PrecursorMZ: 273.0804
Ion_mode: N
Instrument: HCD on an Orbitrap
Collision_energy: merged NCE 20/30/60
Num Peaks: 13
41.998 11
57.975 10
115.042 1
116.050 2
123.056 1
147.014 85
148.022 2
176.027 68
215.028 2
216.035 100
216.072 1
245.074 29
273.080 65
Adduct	[M-H]-
Candidate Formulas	C12H16ClFN2O2 (-2.8 ppm), C13H11FN4O2 (+3.9 ppm), C13H14N4OS (-4.2 ppm); 16 CHNOPSFCl formulas within 5 ppm
Formula	C13H14N4OS
Fragments	245.074 C13H13N2OS-, 216.035 C11H8N2OS-, 176.027 C8H6N3S-, 41.998 CNO-
Smiles	O=C(Nc1snnc1-c1ccccc1)C1CCCN1
